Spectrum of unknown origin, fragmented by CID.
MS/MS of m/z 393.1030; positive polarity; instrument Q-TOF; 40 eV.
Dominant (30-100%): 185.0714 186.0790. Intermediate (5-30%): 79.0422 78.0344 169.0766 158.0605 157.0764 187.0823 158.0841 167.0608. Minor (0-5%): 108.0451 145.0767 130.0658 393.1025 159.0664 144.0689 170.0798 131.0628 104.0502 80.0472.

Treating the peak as [M+H]+ leaves a neutral of 393.1030 - 1.0073 = 392.0957 Da.
Formula: C20H16N4O3S, +3.6 ppm, RDBE 15 (one of 185 candidates at 10 ppm).
With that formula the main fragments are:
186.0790 C11H10N2O+, loss of C9H7N2O2S
185.0714 C11H9N2O+, loss of C9H8N2O2S
169.0766 C11H9N2+, loss of C9H8N2O3S
158.0841 C10H10N2+, loss of C10H7N2O3S
157.0764 C10H9N2+, loss of C10H8N2O3S
79.0422 C5H5N+, loss of C15H12N3O3S
78.0344 C5H4N+, loss of C15H13N3O3S
Annotated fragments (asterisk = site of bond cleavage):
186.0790 *Nc1ccc(Oc2ccccn2)cc1
185.0714 *Nc1ccc(Oc2ccccn2)cc1
79.0422 *c1ccccn1
78.0344 *c1ccccn1
Identified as O=S(=O)(Nc1ccc(Oc2ccccn2)cc1)c1cnn(-c2ccccc2)c1 (molecular formula C20H16N4O3S).
